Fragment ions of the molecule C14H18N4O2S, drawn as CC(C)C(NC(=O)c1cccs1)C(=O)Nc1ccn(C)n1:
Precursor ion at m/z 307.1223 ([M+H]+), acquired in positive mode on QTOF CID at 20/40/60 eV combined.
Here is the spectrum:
{"mass": [110.991, 98.072, 182.064, 210.059, 81.045, 82.995], "y": [1.00, 0.41, 0.40, 0.03, 0.03, 0.03], "ann": ["C5H3OS+", "C4H8N3+", "C9H12NOS+", "C10H12NO2S+", "C4H5N2+", "C4H3S+"]}
